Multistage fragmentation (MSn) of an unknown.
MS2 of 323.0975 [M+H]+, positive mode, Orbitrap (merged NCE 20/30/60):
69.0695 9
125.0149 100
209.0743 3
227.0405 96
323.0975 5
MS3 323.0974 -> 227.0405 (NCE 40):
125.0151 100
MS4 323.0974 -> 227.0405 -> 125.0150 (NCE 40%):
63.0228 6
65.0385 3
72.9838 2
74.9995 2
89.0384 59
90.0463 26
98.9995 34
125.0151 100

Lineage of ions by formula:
C16H20ClN2OS+ -(C6H8O)-> C10H12ClN2S+ -(C3H6N2S)-> C7H6Cl+
Q: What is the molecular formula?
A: C16H19ClN2OS
Q: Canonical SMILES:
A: O=C(C1CCCC1)N1CCN=C1SCc1ccc(Cl)cc1
